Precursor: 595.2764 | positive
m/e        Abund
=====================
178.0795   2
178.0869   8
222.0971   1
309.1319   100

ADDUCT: [2M+Na]+
NEUTRAL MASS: 286.1430
FORMULA: C15H18N4O2
RDBE: 9
GROUPS: nitrile; pyridine
SMILES: Cc1cc(C)n(Cc2noc(C(C)(C)C)n2)c(=O)c1C#N
INSTRUMENT: Bruker timsTOF Pro 2
COLLISION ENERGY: 60 eV
CCS: 234.4
